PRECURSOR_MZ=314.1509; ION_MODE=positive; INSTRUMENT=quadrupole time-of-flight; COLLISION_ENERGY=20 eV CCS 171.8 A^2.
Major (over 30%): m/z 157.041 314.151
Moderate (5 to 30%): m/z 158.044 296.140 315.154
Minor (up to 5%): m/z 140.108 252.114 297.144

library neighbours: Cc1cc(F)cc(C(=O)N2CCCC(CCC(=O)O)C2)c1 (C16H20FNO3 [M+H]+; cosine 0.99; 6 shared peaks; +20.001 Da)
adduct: [M+H]+
candidate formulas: C14H20FN3O4 (-0.5 ppm), C10H25ClN5O2P (+0.6 ppm), C17H19N3O3 (+3.1 ppm), C15H21F2N3S (+3.8 ppm), C12H25F2N3S2 (-6.9 ppm); 34 CHNOPSFCl formulas within 10 ppm
formula: C17H19N3O3
neutral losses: H2O (water) to 296.140
name: 3-[1-(quinoxaline-6-carbonyl)piperidin-3-yl]propanoic acid
smiles: OC(=O)CCC1CCCN(C(=O)c2ccc3nccnc3c2)C1
